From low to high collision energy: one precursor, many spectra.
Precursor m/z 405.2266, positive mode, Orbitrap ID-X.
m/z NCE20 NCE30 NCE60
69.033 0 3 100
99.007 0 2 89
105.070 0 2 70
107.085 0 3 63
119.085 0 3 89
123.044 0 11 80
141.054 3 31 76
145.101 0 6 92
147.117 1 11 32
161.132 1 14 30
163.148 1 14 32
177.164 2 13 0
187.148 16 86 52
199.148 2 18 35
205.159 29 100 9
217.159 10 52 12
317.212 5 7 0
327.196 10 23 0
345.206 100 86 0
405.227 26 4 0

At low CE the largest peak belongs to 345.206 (C21H29O4+); by high CE, 69.033 (C4H5O+) is largest.
{"adduct": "[M+H]+", "fragments": "345.206 C21H29O4+; 327.196 C21H27O3+; 217.159 C15H21O+; 205.159 C14H21O+; 199.148 C15H19+; 187.148 C14H19+; 177.164 C13H21+; 163.148 C12H19+", "formula": "C23H32O6", "class": "Naphthopyrans", "smiles": "CC(=O)OC1CC(=O)C2(C)C3CC4=C(OC(C)CC4=O)OC3(C)CCC2C1(C)C"}
